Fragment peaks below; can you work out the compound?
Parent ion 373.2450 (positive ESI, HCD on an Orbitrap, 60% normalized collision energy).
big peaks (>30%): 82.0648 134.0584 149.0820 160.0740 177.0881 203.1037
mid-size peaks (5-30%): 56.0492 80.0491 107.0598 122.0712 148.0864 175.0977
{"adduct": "[M+H]+", "formula": "C18H28N8O", "groups": "amide; tertiary amine; aniline nitrogen; piperazine; pyrimidine", "smiles": "C1CN(c2ncnc3c2nnn3C)CCN1CC(=O)NC1CCC(C)CC1"}
